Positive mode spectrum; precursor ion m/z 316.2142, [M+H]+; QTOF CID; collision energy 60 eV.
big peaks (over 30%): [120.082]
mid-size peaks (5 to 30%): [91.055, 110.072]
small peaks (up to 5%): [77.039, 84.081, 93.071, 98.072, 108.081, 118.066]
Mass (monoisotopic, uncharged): 315.2059. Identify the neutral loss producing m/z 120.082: C9H16N4O. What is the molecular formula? C17H25N5O. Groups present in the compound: amide; tertiary amine; benzene ring. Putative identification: 2-{[(4,5-dimethyl-4H-1,2,4-triazol-3-yl)methyl](propyl)amino}-N-(2-methylphenyl)acetamide. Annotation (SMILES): CCCN(CC(=O)Nc1ccccc1C)Cc1nnc(C)n1C.
